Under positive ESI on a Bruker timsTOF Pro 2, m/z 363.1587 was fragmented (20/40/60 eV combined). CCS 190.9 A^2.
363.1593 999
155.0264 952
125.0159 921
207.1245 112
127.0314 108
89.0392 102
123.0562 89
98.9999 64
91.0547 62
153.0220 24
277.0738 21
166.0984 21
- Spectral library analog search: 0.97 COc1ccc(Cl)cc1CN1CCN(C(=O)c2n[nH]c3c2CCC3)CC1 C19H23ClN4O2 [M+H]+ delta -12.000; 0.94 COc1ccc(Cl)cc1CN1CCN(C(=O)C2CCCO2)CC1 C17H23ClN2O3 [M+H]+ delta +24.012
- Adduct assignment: [M+H]+
- Exact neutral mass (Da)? 362.1510
- Identify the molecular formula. C18H23ClN4O2
- Write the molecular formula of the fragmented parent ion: C18H24ClN4O2+
- Fragmentation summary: 207.1245 C10H15N4O+; 155.0264 C8H8ClO+; 127.0314 C7H8Cl+; 125.0159 C7H6Cl+; 123.0562 C6H7N2O+; 98.9999 C5H4Cl+; 91.0547 C7H7+; 89.0392 C7H5+
- What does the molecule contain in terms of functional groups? amide; methoxy; tertiary amine; benzene ring; piperazine; pyrazole; aryl chloride
- Propose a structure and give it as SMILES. c1(OC)ccc(Cl)cc1CN1CCN(C(=O)c2n[nH]c(C)c2C)CC1
- Name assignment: 1-[(5-chloro-2-methoxyphenyl)methyl]-4-(4,5-dimethyl-1H-pyrazole-3-carbonyl)piperazine
